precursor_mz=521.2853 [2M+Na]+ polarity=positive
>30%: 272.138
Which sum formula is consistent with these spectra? C13H19N3O2. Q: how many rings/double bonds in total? 6. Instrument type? Bruker timsTOF Pro 2. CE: 40 eV. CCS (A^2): 220.4.
